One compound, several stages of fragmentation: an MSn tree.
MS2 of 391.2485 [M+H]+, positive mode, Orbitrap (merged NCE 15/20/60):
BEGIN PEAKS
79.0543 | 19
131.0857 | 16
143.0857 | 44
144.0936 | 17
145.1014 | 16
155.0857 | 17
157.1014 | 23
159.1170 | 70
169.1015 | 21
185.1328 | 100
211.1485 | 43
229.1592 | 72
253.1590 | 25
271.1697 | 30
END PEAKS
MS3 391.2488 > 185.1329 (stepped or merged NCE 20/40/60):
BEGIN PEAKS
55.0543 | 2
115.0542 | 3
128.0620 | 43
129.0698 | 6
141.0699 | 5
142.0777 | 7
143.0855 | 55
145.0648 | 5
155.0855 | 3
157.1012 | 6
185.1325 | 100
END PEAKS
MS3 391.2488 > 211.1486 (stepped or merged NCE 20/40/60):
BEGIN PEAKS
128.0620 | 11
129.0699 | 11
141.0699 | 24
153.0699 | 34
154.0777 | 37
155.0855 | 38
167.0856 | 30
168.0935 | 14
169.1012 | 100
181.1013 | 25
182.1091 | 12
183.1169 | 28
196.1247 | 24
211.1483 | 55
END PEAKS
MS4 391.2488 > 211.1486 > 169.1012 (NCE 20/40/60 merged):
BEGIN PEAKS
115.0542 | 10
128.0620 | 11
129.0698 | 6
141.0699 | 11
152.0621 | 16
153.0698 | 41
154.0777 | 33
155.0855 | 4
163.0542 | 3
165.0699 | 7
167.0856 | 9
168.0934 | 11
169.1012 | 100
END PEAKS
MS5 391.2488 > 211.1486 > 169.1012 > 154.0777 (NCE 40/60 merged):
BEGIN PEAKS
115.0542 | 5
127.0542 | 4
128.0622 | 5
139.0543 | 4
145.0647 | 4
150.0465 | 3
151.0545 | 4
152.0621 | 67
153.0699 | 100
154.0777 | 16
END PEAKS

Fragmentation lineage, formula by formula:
C23H35O5+ -(C9H18O5)-> C14H17+
C23H35O5+ -(C7H16O5)-> C16H19+ -(C3H6)-> C13H13+ -(CH3)-> C12H10+
- Provide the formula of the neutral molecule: C23H34O5
- What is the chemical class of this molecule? Lactones / Delta valerolactones
- Identify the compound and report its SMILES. C1(C)C=CC2=CCCC(OC(=O)C(C)CC)C2C1CCC1CC(O)CC(=O)O1
- Name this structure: Mevastatin
